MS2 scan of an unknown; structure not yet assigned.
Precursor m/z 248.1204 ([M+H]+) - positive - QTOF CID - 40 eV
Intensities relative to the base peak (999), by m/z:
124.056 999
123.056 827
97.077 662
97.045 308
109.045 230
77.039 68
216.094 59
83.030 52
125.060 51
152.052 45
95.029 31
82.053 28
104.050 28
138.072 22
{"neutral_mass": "247.1121", "precursor_ion": "C13H15FN3O+", "fragments": "124.056 C7H7FN+; 123.056 C6H7N2O+; 97.077 C5H9N2+", "diagnostic_ions": "109.045 = fluorobenzyl, 77.039 = phenyl", "formula": "C13H14FN3O", "smiles": "Cc1cc(C(=O)Nc2ccc(C)c(F)c2)n(C)n1"}
